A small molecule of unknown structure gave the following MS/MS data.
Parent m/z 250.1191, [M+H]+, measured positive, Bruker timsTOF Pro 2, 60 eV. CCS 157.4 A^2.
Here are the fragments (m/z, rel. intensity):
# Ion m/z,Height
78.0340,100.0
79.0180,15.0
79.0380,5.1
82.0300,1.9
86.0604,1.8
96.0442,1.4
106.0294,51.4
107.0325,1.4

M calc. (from [M+H]+): 250.1191 - 1.0073 = 249.1118 Da
How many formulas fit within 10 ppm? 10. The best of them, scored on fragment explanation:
C12H15N3O3 +1.9 ppm, 100%
C10H17F2N3S +2.8 ppm, 65%
C10H12FN7 -8.0 ppm, 95%
C10H12FN7 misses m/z 82.0300; C12H15N3O3 gets it as C4H4NO+.
The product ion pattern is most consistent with C12H15N3O3 (mass error +1.9 ppm, RDBE 7).
Interpreting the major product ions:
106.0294 C6H4NO+, loss of C6H12N2O2
79.0180 C5H3O+, loss of C7H13N3O2
78.0340 C5H4N+, loss of C7H12N2O3
Cleaved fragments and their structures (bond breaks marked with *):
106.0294 *Cc1ccc(C#N)o1
79.0180 *Cc1ccc(*)o1
Compound: CNC(=O)C1CN(Cc2ccc(C#N)o2)CCO1; Formula: C12H15N3O3
